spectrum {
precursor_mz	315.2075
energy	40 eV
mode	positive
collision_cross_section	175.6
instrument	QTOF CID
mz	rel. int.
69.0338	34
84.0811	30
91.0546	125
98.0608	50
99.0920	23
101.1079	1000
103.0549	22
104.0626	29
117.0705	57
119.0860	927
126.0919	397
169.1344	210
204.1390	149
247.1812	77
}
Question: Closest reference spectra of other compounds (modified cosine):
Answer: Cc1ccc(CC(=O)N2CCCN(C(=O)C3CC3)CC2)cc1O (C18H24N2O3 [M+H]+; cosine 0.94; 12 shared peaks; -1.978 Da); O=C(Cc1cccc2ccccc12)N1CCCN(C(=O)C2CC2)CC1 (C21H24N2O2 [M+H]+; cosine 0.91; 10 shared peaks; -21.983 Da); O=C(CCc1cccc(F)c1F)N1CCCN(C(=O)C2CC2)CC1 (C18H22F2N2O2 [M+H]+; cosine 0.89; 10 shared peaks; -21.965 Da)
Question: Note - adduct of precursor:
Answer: [M+H]+
Question: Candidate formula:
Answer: C19H26N2O2
Question: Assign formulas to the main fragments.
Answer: 126.0919 C7H12NO+, 119.0860 C9H11+, 101.1079 C5H13N2+
Question: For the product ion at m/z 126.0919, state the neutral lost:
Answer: C12H15NO
Question: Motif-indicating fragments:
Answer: 91.0546 = benzyl/tropylium
Question: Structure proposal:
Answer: C1CC1C(=O)N1CCCN(C(=O)Cc2ccc(CC)cc2)CC1
Question: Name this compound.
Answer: 1-(4-cyclopropanecarbonyl-1,4-diazepan-1-yl)-2-(4-ethylphenyl)ethan-1-one
